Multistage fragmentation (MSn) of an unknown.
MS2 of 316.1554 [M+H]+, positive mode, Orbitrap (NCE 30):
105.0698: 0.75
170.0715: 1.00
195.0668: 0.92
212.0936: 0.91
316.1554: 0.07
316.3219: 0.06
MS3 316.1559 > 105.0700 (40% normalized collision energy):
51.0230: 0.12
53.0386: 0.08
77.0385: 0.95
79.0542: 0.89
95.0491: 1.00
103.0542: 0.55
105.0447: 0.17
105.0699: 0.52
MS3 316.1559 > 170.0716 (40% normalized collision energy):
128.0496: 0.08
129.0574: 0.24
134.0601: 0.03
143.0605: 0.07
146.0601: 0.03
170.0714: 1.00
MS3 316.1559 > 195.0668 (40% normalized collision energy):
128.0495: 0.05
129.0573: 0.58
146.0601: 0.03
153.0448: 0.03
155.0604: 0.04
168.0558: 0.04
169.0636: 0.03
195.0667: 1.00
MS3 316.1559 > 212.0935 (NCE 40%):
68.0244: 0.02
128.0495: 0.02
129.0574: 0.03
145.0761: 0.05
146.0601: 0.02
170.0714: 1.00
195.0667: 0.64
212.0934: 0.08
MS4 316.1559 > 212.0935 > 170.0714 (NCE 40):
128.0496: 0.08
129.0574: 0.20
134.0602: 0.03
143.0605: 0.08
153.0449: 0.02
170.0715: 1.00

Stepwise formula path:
C19H18N5+ -(C11H9N5)-> C8H9+
C19H18N5+ -(C9H10N2)-> C10H8N3+
C19H18N5+ -(C8H11N)-> C11H7N4+
C19H18N5+ -(C8H8)-> C11H10N5+ -(CH2N2)-> C10H8N3+
formula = C19H17N5
smiles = CC(N=C(NC#N)Nc1cccc2ncccc12)c1ccccc1
